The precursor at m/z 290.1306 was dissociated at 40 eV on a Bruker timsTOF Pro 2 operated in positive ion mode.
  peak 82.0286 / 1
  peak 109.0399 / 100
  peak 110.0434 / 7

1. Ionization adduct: [M+H]+
2. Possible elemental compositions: C7H18ClF2N7O (+1.3 ppm), C15H16FN3O2 (+2.3 ppm), C14H21ClFNO2 (-4.0 ppm), C10H16F5N3O (+6.8 ppm); 25 CHNOPSFCl formulas within 10 ppm
3. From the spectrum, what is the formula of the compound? C15H16FN3O2
4. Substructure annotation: amide; alcohol; benzene ring; pyrrolidine; pyrazole; aryl fluoride
5. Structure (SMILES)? Cn1cc(C(=O)N2CC(O)CC2c2ccc(F)cc2)cn1
